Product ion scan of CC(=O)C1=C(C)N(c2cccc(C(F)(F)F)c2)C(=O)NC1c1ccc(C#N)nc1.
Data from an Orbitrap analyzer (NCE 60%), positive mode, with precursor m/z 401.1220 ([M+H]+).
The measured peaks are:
43.018; 17 (C2H3O+)
68.049; 16 (C4H6N+)
83.049; 6 (C5H7O+)
96.044; 19 (C5H6NO+)
105.045; 100 (C6H5N2+)
110.060; 8 (C6H8NO+)
142.047; 4 (C7H6F2N+)
155.060; 5 (C10H7N2+)
186.053; 30
212.069; 25 (C11H9F3N+)
254.080; 7 (C13H11F3NO+)
297.086; 22 (C14H12F3N2O2+)
